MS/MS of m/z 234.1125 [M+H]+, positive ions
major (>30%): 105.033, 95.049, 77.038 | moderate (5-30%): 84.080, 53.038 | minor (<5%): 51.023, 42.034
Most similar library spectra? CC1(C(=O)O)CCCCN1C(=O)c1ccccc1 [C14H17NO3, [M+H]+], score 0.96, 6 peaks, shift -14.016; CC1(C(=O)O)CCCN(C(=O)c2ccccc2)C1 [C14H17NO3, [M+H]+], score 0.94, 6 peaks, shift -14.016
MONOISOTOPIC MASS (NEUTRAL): 233.1052
What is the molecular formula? C13H15NO3
What's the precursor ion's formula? C13H16NO3+
What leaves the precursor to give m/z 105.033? C6H11NO2
IHD? 7
Molecular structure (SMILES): CC1(C(=O)O)CCCN1C(=O)c1ccccc1
MS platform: Orbitrap ID-X
Collision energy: NCE 60%
